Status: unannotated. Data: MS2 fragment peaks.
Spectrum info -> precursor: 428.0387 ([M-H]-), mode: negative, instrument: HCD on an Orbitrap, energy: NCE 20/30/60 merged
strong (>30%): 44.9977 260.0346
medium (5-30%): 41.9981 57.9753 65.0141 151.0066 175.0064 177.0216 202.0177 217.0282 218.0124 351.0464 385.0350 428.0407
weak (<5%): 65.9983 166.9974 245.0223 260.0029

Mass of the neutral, [M-H]- basis: 428.0387 + 1.0073 = 429.0460 Da
formula_candidates=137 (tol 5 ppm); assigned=C19H13ClFN5O2S; error=-0.6 ppm; rdbe=15
Product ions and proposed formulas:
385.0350 C18H11ClFN4OS-, loss of isocyanic acid (CHNO)
217.0282 C10H6ClN4-, loss of C9H6FNO2S
166.9974 C8H4FOS-, loss of C11H8ClN5O
57.9753 CNS-, loss of C18H12ClFN4O2
41.9981 CNO-, loss of C18H12ClFN4OS; cyanate
Solution: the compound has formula C19H13ClFN5O2S and SMILES NC(=O)C(Sc1nc2c(cnn2-c2cccc(Cl)c2)c(=O)[nH]1)c1ccc(F)cc1.
